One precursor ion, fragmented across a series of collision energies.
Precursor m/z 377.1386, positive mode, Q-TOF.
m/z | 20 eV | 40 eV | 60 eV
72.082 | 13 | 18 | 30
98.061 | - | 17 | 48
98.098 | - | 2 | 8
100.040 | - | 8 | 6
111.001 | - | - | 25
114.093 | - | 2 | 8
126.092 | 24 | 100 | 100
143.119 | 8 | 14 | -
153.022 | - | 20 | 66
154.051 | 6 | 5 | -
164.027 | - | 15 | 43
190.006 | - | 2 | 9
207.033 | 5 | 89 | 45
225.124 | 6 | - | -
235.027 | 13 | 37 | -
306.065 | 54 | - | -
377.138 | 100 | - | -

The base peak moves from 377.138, C18H22ClN4O3+, at the lowest energy to 126.092, C7H12NO+, at the highest.
Q: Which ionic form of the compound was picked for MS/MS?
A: [M+H]+
Q: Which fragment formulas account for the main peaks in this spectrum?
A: 306.065 C14H13ClN3O3+, 235.027 C11H8ClN2O2+, 207.033 C10H8ClN2O+, 153.022 C7H6ClN2+, 143.119 C7H15N2O+, 126.092 C7H12NO+, 111.001 C6H4Cl+, 98.061 C5H8NO+
Q: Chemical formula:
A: C18H21ClN4O3
Q: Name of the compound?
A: 3-[3-(4-chlorophenyl)-1,2,4-oxadiazol-5-yl]-N-[3-oxo-3-(pyrrolidin-1-yl)propyl]propanamide
Q: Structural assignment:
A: O=C(CCc1nc(-c2ccc(Cl)cc2)no1)NCCC(=O)N1CCCC1
